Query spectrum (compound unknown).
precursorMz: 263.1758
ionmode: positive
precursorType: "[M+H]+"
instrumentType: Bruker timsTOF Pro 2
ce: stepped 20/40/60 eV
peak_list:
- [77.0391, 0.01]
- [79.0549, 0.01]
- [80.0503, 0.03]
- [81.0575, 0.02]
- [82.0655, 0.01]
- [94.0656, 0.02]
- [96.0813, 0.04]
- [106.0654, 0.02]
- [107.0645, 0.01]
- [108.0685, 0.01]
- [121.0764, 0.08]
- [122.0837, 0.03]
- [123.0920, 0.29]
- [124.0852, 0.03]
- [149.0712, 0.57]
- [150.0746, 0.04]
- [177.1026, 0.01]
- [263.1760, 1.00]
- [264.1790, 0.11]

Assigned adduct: [M+H]+. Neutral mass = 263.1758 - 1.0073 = 262.1685 Da.
10 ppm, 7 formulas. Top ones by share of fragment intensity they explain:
C8H22N8S -1.1 ppm, 29%
C15H22N2O2 +1.5 ppm, 80%
C10H23ClN6 +4.8 ppm, 5%
C8H19FN8O +7.4 ppm, 33%
Result: C15H22N2O2 explains the most MS/MS signal at +1.5 ppm, RDBE 6.
Product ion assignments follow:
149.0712 C8H9N2O+, loss of C7H14O
123.0920 C7H11N2+, loss of C8H12O2
121.0764 C7H9N2+, loss of C8H14O2
96.0813 C6H10N+, loss of C9H13NO2
80.0503 C5H6N+, loss of C10H17NO2
Possible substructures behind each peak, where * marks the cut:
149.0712 *C(=O)Nc1ccc(C)nc1C
123.0920 *Nc1ccc(C)nc1C
121.0764 *Nc1ccc(C)nc1C
All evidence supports C15H22N2O2 with the connectivity c1(C)nc(C)ccc1NC(=O)C1CCCOC1CC.
